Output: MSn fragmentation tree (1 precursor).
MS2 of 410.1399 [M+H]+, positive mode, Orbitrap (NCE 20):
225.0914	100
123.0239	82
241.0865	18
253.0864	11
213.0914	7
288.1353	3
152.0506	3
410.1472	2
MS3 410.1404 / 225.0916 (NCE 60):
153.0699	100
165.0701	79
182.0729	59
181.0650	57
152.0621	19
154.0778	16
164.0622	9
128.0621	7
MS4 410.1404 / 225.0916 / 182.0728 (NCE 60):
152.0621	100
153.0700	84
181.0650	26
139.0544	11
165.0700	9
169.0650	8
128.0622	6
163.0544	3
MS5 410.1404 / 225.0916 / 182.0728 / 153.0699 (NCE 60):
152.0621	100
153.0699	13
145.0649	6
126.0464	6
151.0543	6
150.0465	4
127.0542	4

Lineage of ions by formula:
C23H21FNO5+, minus C8H8FNO3 gives C15H13O2+, minus C2H3O gives C13H10O+, minus CHO gives C12H9+
- MolecularFormula: C23H20FNO5
- In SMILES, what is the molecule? COc1ccc2cc(OCC3(C(=O)O)CN(C(=O)c4ccc(F)cc4)C3)ccc2c1
